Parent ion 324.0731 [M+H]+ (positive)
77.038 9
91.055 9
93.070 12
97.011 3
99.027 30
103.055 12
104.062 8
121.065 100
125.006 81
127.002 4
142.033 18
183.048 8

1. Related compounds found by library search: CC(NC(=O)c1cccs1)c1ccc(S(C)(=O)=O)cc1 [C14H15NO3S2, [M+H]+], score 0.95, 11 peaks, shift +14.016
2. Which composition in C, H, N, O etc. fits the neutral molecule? C15H17NO3S2
3. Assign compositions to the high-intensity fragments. 142.033 C6H8NOS+; 125.006 C6H5OS+; 103.055 C8H7+; 99.027 C5H7S+; 91.055 C7H7+
4. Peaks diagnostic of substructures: 91.055 = benzyl/tropylium, 77.038 = phenyl
5. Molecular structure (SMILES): Cc1ccc(C(=O)NC(C)c2ccc(S(C)(=O)=O)cc2)s1
6. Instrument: Bruker timsTOF Pro 2
7. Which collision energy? 40 eV
8. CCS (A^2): 181.5
